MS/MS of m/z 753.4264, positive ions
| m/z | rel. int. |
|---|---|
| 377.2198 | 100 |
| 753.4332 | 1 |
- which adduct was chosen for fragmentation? [2M+H]+
- Proposed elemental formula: C19H28N4O4
- MS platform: Bruker timsTOF Pro 2
- CE: 20 eV
- Collision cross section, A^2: 277.1
